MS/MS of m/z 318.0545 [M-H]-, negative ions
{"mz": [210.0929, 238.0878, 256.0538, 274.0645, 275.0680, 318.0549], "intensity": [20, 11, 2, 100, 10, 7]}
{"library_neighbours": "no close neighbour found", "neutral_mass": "319.0611", "formula": "C16H14ClNO4", "precursor_ion": "C16H13ClNO4-", "smiles": "O=C(O)c1coc(C(=O)NCC2(c3ccccc3Cl)CC2)c1", "instrument": "Bruker timsTOF Pro 2", "collision_energy": "20 eV", "ccs": "183.4"}
